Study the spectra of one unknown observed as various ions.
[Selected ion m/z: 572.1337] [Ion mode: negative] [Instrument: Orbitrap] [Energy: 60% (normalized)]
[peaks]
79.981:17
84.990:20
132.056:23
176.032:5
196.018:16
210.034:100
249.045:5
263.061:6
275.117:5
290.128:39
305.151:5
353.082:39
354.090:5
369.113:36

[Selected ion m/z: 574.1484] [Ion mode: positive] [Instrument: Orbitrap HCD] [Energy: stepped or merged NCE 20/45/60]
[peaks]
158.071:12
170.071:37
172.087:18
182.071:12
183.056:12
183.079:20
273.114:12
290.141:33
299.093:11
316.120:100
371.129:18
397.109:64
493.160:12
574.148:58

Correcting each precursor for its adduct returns 573.1410 from 572.1337 as [M-H]-; 573.1411 from 574.1484 as [M+H]+.
formula	C25H22F3N7O4S
fragments	from the [M+H]+ precursor, 493.160 C25H20F3N6O2+; 273.114 C17H13N4+; 182.071 C11H8N3+; 172.087 C10H10N3+; 170.071 C10H8N3+
smiles	c1(S(N)(=O)=O)cccc(Nc2nccc(N(C)c3ccc(NC(=O)Nc4ccc(OC(F)(F)F)cc4)cc3)n2)c1
